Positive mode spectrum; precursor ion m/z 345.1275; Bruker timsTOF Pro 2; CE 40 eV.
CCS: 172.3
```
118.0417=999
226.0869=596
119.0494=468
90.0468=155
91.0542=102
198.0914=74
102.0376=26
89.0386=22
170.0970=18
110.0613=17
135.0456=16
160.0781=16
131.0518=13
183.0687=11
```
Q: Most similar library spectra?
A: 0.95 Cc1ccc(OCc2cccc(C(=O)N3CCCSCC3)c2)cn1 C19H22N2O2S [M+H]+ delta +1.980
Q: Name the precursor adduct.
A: [M+H]+
Q: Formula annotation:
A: C18H20N2O3S
Q: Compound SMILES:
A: Cc1ccc(OCc2cccc(C(=O)N3CCS(=O)CC3)c2)cn1
